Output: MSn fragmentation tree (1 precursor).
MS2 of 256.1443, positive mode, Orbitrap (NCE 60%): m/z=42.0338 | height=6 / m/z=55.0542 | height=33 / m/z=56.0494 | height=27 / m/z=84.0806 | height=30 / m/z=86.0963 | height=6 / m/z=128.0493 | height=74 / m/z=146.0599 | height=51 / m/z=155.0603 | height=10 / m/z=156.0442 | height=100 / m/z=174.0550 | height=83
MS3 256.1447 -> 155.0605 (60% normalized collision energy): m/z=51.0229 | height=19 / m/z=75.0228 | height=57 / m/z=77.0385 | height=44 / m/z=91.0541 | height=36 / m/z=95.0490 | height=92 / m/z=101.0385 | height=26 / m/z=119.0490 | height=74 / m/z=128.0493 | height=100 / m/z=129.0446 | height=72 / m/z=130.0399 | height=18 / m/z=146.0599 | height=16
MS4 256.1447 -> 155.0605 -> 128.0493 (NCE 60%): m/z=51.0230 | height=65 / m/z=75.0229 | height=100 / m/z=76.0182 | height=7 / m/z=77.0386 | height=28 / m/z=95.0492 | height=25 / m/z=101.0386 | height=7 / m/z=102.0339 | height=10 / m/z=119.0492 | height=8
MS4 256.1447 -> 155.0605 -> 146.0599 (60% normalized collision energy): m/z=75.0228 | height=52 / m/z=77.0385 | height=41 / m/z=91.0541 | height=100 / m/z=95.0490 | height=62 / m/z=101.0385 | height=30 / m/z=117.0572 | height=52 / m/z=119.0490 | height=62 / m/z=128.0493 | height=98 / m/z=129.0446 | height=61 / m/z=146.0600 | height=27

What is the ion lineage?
C15H18N3O+ -(C5H11NO)-> C10H7N2+ -(CHN)-> C9H6N+
- Which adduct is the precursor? [M+H]+
- Predicted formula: C15H17N3O
- Any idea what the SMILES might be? O=C(NC1CCNCC1)c1cccc2cccnc12
